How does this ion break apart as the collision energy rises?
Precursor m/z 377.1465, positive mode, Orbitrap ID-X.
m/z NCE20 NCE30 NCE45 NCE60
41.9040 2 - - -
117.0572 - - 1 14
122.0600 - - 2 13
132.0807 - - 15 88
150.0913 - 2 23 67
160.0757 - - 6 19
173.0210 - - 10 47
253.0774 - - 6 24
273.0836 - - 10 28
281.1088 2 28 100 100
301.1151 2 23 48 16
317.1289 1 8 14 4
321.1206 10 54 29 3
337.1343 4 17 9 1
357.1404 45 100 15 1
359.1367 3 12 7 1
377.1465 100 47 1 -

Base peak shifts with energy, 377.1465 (C20H20F3N2O2+) first, then 281.1088 (C17H14FN2O+) at the top of the ramp.
- Fragmented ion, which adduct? [M+H]+
- For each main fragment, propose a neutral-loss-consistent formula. 359.1367 C20H18F3N2O+, 357.1404 C20H19F2N2O2+, 337.1343 C20H18FN2O2+, 321.1206 C17H16F3N2O+, 317.1289 C20H17N2O2+, 301.1151 C17H15F2N2O+, 281.1088 C17H14FN2O+, 273.0836 C15H11F2N2O+
- Determine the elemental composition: C20H19F3N2O2
- Can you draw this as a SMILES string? CCC(=O)N1CCCc2ccc(NC(=O)c3ccccc3C(F)(F)F)cc21
